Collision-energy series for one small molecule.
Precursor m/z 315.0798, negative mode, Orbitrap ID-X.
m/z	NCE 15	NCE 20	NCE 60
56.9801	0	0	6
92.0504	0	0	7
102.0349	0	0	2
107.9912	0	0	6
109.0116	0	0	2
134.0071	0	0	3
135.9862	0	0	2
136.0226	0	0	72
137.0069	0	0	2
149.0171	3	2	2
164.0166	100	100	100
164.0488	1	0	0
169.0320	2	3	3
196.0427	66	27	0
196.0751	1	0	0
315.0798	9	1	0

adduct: [M-H]-
formula: C16H16N2O3S
smiles: COC(=O)c1c(NC(=O)Nc2ccccc2)sc2c1CCC2
